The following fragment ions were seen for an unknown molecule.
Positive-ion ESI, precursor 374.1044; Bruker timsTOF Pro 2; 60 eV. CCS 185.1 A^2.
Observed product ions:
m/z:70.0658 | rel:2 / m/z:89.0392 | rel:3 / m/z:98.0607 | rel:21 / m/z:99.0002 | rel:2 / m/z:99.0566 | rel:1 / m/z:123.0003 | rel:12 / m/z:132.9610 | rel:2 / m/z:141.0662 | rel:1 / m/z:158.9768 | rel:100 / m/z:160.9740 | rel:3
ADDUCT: [M+H]+
NEUTRAL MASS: 373.0960
PRECURSOR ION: C16H22Cl2N3O3+
FRAGMENTS: 158.9768 C7H5Cl2+; 123.0003 C7H4Cl+; 98.0607 C5H8NO+
FORMULA: C16H21Cl2N3O3
RDBE: 7
GROUPS: lactam; alcohol; urea; benzene ring; aryl chloride
SMILES: CN1CC(NC(=O)N(CCCO)Cc2ccc(Cl)c(Cl)c2)CC1=O
